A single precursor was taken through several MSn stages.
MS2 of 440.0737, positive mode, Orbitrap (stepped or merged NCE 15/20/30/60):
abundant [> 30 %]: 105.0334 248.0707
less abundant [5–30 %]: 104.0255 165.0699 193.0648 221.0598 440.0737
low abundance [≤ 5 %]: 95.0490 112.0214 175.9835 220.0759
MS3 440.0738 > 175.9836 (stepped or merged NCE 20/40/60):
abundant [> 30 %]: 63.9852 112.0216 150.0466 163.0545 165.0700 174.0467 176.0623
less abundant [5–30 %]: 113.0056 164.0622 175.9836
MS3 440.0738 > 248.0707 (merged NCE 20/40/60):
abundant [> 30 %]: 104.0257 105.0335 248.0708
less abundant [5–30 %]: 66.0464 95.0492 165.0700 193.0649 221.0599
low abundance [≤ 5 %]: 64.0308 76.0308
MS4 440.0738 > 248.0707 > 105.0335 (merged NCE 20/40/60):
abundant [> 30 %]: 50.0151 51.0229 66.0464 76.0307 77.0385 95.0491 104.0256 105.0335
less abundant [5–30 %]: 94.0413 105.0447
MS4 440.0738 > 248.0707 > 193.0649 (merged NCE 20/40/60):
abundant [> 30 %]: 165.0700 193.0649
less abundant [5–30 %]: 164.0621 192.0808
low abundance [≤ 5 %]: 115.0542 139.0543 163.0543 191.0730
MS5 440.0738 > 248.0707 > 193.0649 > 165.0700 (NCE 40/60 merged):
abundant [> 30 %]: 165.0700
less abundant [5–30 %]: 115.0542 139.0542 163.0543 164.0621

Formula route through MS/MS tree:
C21H18N3O4S2+ -(C16H12N2O2)-> C5H6NO2S2+
C21H18N3O4S2+ -(C5H8N2O2S2)-> C16H10NO2+ -(C9H5NO)-> C7H5O+
C21H18N3O4S2+ -(C5H8N2O2S2)-> C16H10NO2+ -(C2HNO)-> C14H9O+ -(CO)-> C13H9+
Q: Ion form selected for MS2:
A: [M+H]+
Q: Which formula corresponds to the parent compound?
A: C21H17N3O4S2
Q: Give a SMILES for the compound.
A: NS(=O)(=O)c1ccc(CNC(=O)c2ccccc2-c2ncc(-c3ccccc3)o2)s1
